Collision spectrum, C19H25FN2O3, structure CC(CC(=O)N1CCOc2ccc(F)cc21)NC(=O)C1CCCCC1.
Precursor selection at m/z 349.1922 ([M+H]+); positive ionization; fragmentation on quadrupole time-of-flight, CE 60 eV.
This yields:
above 30% of base peak: 83.0854 [C6H11+], 128.1073 [C7H14NO+]
5-30%: 69.0333 [C4H5O+], 86.0610 [C4H8NO+], 108.0371 [C7H5F+], 109.0428, 152.0497
below 5%: 111.0349
Collision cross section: 188.1
